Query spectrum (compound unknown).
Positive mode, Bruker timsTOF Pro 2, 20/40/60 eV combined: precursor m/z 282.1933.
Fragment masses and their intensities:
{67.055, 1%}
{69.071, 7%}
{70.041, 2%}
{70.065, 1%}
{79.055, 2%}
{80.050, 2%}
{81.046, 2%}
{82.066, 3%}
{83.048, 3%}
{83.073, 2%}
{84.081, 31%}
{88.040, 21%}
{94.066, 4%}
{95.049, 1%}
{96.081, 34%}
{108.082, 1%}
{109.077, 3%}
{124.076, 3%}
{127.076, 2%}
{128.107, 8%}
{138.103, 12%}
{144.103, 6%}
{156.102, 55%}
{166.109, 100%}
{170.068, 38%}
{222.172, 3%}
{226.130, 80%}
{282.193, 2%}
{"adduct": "[M+H]+", "neutral_losses": "C4H8 (butene) to 226.130", "formula": "C13H23N5O2", "smiles": "C=CC(C)C(NCc1nnnn1C(C)(C)C)C(=O)OC"}
